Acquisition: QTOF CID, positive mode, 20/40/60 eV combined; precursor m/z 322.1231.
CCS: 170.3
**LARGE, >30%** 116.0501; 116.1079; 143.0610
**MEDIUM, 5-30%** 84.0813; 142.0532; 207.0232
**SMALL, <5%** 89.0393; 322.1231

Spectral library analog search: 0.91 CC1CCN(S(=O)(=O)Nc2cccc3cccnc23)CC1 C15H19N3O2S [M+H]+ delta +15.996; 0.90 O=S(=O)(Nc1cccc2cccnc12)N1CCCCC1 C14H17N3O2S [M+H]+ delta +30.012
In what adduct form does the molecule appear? [M+H]+
Formula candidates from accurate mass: C12H20FN3O4S (-0.1 ppm), C23H15NO (+1.4 ppm), C10H22F2NO6P (+1.7 ppm), C15H19N3O3S (+3.5 ppm), C7H15F4N7O3 (-4.4 ppm); 53 CHNOPSFCl formulas within 10 ppm
Candidate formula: C15H19N3O3S
Give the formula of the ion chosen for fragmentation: C15H20N3O3S+
Telltale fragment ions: 84.0813 = tetrahydropyridinium (piperidine type)
Structure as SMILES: COC1CCN(S(=O)(=O)Nc2cccc3cccnc23)CC1
